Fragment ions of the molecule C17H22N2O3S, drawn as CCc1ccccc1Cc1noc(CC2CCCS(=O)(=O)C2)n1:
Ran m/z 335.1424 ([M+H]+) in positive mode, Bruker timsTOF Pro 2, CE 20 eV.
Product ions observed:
picco 161.1078: 100.0;
picco 119.0859: 47.7;
picco 335.1425: 29.1;
picco 162.1050: 13.5;
picco 175.0428: 10.7;
picco 147.0478: 9.9
